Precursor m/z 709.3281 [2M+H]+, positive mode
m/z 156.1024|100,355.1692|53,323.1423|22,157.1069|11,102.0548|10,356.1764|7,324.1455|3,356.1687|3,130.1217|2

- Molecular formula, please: C17H26N2O4S
- Interpreted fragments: 323.1423 C16H23N2O3S+, 156.1024 C8H14NO2+
- Structure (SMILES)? CCS(=O)(=O)c1ccc(CNC(=O)N2CCCC(OC)CC2)cc1
- Which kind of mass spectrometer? Bruker timsTOF Pro 2
- CE: 40 eV
- Collision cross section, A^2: 256.4
